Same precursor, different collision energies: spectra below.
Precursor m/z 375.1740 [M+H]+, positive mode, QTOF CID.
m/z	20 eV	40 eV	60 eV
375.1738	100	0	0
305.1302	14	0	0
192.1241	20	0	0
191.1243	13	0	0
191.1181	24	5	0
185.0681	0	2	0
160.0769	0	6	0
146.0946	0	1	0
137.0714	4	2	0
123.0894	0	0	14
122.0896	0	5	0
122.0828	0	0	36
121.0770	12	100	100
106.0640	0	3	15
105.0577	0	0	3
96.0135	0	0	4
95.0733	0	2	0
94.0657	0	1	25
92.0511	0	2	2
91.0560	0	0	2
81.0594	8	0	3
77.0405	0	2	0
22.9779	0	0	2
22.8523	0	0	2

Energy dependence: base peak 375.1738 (C20H27N2O3S+) at low CE -> 121.0770 (C7H9N2+) at high CE.
Question: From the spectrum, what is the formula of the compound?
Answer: C20H26N2O3S
Question: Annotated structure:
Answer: CCCC(=O)Nc1cccc(NS(=O)(=O)c2ccc(CCC)cc2)c1C
